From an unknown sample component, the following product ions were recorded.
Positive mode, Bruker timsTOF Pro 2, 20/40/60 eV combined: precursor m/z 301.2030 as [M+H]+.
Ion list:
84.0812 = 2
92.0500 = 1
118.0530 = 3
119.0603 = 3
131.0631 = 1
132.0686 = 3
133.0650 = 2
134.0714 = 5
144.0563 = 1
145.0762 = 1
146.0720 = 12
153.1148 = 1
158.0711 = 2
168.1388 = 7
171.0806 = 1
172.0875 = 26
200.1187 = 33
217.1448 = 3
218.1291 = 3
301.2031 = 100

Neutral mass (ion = [M+H]+): 301.2030 - 1.0073 = 300.1957 Da.
Candidates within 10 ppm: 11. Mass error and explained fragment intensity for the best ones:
C14H25FN4O2 -1.4 ppm, 10%
C17H24N4O +2.4 ppm, 97%
C15H29N2O2P -3.1 ppm, 10%
C10H21FN10 +7.5 ppm, 49%
C14H28N4OS -8.9 ppm, 10%
Record: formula C17H24N4O; mass accuracy +2.4 ppm; RDBE 8; chosen by fragment support.
Diagnostic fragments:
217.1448 C12H17N4+, loss of C5H8O
200.1187 C12H14N3+, loss of C5H11NO
172.0875 C10H10N3+, loss of C7H15NO
168.1388 C10H18NO+, loss of C7H7N3
146.0720 C8H8N3+, loss of C9H17NO
134.0714 C7H8N3+, loss of C10H17NO
Fragment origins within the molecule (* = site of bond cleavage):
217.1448 *NC1CCCN(c2nc3ccccc3[nH]2)C1
200.1187 *C1CCCN(c2nc3ccccc3[nH]2)C1
168.1388 *CCCC(C*)NC(=O)C(C)(C)C
134.0714 *N(*)c1nc2ccccc2[nH]1
All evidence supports C17H24N4O with the connectivity CC(C)(C)C(=O)NC1CCCN(c2nc3ccccc3[nH]2)C1.
